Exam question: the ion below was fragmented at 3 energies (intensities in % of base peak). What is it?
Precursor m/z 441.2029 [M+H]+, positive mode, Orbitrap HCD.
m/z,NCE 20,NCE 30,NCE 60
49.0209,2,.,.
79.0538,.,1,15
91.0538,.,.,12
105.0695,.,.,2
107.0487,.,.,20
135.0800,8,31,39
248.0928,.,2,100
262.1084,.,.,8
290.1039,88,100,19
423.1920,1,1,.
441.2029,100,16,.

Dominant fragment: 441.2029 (C25H25N6O2+) at low energy, 248.0928 (C14H10N5+) at high energy.
Which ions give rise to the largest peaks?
290.1039 C16H12N5O+, 248.0928 C14H10N5+, 135.0800 C9H11O+, 107.0487 C7H7O+, 91.0538 C7H7+, 79.0538 C6H7+
MolecularFormula:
C25H24N6O2
2D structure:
CCOc1cccc(CNC(=O)CCc2nnc3c4cc(-c5ccccc5)nn4ccn23)c1
